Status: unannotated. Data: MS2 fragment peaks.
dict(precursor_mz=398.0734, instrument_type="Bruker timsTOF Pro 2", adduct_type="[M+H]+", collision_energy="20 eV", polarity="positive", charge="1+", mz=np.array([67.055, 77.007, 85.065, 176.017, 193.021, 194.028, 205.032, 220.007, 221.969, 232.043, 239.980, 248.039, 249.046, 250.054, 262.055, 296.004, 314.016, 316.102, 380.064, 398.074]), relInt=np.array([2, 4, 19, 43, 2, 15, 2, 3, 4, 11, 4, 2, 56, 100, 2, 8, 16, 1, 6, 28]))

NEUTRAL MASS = 397.0654
PRECURSOR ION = C17H20NO6S2+
FORMULA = C17H19NO6S2
GROUPS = carboxylic acid, amide, benzene ring, thiophene
SMILES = CC(C(=O)Nc1ccc2sc(C(=O)O)cc2c1)S(=O)(=O)C1CCOCC1
